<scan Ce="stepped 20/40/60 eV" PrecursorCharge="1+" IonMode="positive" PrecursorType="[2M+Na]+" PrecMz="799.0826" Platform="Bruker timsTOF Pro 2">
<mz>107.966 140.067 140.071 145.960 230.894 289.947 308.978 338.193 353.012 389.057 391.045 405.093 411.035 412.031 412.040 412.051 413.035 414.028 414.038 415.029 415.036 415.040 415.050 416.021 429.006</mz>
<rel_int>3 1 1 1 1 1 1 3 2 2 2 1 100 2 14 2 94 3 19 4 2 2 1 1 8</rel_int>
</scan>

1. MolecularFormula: C15H21BrN2O3S
2. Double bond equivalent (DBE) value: 6
3. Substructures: amide; sulfonamide; benzene ring; aryl bromide
4. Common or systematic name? 4-bromo-N-cyclohexyl-3-(dimethylsulfamoyl)benzamide
5. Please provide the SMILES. CN(C)S(=O)(=O)c1cc(C(=O)NC2CCCCC2)ccc1Br
